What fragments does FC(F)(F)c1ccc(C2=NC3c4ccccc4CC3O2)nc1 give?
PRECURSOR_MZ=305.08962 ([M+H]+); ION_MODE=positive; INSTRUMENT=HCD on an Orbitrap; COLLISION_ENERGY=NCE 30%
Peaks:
strong (>30%): 115.05411 133.06473
medium (5-30%): 164.03174 305.08977
weak (<5%): 158.06006 173.03225 192.02676 277.09505 287.07950
